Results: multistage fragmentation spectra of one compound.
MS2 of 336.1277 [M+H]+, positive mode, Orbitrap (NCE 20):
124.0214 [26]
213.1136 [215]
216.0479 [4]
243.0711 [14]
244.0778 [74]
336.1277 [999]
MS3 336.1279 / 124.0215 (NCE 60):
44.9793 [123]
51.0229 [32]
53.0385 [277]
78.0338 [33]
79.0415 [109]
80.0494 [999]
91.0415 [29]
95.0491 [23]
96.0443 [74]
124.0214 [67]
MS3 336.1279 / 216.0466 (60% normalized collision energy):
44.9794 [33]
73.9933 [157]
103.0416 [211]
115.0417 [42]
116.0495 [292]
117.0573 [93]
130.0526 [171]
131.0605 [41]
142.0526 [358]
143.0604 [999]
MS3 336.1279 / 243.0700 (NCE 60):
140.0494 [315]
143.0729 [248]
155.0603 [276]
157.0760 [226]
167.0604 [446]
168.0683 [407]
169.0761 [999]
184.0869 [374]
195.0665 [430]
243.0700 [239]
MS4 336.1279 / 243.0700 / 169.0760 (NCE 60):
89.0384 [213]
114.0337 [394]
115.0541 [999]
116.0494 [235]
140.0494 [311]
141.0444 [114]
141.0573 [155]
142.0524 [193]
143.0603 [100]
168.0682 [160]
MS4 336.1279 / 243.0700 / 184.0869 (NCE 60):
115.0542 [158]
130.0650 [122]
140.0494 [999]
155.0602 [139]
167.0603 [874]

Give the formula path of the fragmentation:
C18H18N5S+, minus C12H12N4 gives C6H6NS+
C18H18N5S+, minus C8H10N gives C10H8N4S+
C18H18N5S+, minus C6H7N gives C12H11N4S+, minus CHNS gives C11H10N3+
FORMULA: C18H17N5S
SMILES: CCn1c(SCc2cccnc2)nnc1-c1c[nH]c2ccccc12
